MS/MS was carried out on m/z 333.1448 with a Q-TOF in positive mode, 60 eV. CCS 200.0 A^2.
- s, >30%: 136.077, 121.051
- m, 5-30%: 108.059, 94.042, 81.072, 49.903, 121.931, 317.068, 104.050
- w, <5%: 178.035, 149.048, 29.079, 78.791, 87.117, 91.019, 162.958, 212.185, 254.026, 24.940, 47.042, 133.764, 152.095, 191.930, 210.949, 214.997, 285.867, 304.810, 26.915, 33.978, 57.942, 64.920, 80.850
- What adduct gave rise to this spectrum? [M+H]+
- MONOISOTOPIC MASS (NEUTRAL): 332.1372
- Formula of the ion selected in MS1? C17H21N2O5+
- Determine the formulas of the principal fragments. 149.048 C8H7NO2+, 136.077 C8H10NO+, 108.059 C7H8O+, 104.050 C7H6N+, 94.042 C6H6O+, 91.019 C6H3O+, 81.072 C6H9+
- Neutral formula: C17H20N2O5
- What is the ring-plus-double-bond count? 9
- In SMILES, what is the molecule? COc1ccc(N2CC(C(=O)N3CCCC3C(=O)O)CC2=O)cc1
